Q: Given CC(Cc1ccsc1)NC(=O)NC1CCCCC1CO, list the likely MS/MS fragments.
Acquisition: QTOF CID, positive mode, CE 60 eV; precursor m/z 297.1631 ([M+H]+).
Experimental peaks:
HIGH [over 30%]: 67.055, 95.086, 97.011 | MID [5 to 30%]: 77.039, 91.055, 93.070, 125.042 | LOW [up to 5%]: 65.039, 79.054, 80.062
